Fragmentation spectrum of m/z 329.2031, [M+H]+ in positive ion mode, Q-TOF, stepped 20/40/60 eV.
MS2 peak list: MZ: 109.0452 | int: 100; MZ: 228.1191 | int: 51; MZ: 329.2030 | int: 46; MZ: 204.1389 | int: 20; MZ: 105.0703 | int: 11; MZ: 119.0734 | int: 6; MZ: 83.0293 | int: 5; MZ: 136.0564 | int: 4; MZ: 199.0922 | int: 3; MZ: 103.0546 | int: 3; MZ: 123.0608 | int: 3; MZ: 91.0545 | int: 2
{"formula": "C20H25FN2O", "fragments": "228.1191 C15H15FN+, 204.1389 C13H18NO+, 109.0452 C7H6F+", "name": "1-{[4-({[(2-fluorophenyl)methyl]amino}methyl)phenyl]methyl}piperidin-4-ol", "smiles": "OC1CCN(Cc2ccc(CNCc3ccccc3F)cc2)CC1"}
